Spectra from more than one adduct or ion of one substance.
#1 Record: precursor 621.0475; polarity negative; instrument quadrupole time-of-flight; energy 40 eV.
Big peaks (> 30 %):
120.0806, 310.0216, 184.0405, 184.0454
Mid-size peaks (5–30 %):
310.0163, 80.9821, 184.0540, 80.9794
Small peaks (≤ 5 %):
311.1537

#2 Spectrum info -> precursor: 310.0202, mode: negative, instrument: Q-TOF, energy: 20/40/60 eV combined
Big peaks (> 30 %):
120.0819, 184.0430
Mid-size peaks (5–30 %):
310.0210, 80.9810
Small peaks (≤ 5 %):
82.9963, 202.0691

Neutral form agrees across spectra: 311.0274 from 621.0475 as [2M-H]-; 311.0275 from 310.0202 as [M-H]-.
Question: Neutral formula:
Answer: C13H13NO4S2
Question: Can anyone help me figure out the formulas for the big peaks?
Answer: from the [M-H]- precursor, 184.0430 C8H10NO2S-; 120.0819 C8H10N-; 80.9810 C4HS-
Question: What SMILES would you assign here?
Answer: c1cc(C)c(C)c(NS(=O)(=O)c2cc(C(=O)O)cs2)c1
